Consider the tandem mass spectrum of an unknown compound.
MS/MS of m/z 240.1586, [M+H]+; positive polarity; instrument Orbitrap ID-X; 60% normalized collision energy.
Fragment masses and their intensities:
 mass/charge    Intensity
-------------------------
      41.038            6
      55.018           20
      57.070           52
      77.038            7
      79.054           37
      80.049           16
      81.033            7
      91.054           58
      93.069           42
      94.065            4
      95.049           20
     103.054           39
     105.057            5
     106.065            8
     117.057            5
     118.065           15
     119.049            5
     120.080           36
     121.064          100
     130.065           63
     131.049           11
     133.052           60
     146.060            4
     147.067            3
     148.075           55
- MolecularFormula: C13H21NO3
- Please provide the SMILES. CC(C)(C)NCC(O)c1ccc(O)c(CO)c1
- Name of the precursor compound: Salbutamol
